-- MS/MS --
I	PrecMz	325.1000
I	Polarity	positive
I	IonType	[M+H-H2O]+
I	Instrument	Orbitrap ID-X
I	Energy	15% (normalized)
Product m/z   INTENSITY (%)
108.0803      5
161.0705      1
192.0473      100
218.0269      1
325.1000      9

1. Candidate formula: C18H18N2O3S
2. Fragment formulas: 192.0473 C10H10NOS+; 108.0803 C7H10N+
3. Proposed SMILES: Cc1ccccc1NC(=O)NCC(O)c1ccc(-c2ccco2)s1
